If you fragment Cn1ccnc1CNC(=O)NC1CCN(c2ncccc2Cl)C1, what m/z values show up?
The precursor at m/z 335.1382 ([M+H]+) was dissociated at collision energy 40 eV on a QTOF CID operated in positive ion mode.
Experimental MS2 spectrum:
95.061|1.000
112.087|0.035
138.066|0.339
141.022|0.025
181.053|0.123
198.080|0.045
224.058|0.026
Collision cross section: 173.6
